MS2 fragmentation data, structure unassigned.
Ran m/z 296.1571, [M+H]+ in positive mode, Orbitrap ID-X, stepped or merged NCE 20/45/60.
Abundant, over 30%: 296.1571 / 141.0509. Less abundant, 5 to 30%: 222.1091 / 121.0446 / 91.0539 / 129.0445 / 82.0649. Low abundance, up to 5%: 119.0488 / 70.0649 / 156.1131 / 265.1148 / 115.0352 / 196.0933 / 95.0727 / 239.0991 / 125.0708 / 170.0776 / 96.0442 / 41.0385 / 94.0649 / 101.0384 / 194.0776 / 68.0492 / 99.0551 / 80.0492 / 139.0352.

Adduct [M+H]+ -> M = 296.1571 - 1.0073 = 295.1498 Da
Accurate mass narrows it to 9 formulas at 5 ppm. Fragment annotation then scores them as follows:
C15H19F2N3O +0.7 ppm, 100%
C10H25N5OS2 -0.8 ppm, 32%
C9H21N5O6 +2.2 ppm, 72%
C10H17N9O2 -2.4 ppm, 69%
m/z 121.0446 is explained by C15H19F2N3O as C8H6F+; no subformula of C9H21N5O6 matches it.
C15H19F2N3O was retained as the molecular formula: +0.7 ppm, RDBE 7, best fragment agreement.
Consistent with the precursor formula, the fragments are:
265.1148 C14H15F2N2O+, loss of methylamine (CH5N)
222.1091 C13H14F2N+, loss of C2H6N2O
156.1131 C7H14N3O+, loss of C8H6F2
141.0509 C8H7F2+, loss of C7H13N3O
121.0446 C8H6F+, loss of C7H14FN3O
91.0539 C7H7+, loss of C8H13F2N3O; benzyl/tropylium
82.0649 C5H8N+, loss of C10H12F2N2O
70.0649 C4H8N+, loss of C11H12F2N2O
All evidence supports C15H19F2N3O with the connectivity CN1C(=O)NC2CN(CCc3ccc(F)c(F)c3)CCC21.
